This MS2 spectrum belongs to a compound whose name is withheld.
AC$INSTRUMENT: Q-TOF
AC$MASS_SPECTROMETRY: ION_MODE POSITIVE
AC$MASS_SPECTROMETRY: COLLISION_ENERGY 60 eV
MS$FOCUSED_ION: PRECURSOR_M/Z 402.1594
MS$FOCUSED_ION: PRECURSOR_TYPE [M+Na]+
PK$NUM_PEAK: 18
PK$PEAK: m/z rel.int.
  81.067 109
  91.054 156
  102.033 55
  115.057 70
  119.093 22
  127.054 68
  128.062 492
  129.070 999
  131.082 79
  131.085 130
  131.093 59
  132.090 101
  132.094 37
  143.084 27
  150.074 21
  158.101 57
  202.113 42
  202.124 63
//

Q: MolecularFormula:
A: C22H22FN3O2
Q: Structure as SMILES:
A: Fc1cccc(Cc2noc(CN3CCOC4(CCc5ccccc54)C3)n2)c1
